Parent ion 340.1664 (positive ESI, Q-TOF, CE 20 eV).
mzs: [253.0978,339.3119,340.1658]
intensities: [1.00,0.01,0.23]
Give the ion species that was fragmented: [M+H]+. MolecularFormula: C19H21N3O3. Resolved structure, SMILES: Cc1cncc(C(=O)Nc2cc(C(=O)N3CCOCC3)ccc2C)c1. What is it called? 5-methyl-N-[2-methyl-5-(morpholine-4-carbonyl)phenyl]pyridine-3-carboxamide.
